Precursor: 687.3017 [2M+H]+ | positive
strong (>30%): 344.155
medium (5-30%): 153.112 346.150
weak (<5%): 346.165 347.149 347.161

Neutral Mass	343.1467
Formula	C17H21N5OS
Fragments	344.155 C17H22N5OS+, 153.112 C7H13N4+
Name	1-(3,4-dihydro-2H-1-benzothiopyran-4-yl)-3-methyl-3-({5H,6H,7H-pyrrolo[2,1-c][1,2,4]triazol-3-yl}methyl)urea
Smiles	CN(Cc1nnc2n1CCC2)C(=O)NC1CCSc2ccccc21
Instrument	Bruker timsTOF Pro 2
Collision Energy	20 eV
Ccs	250.3
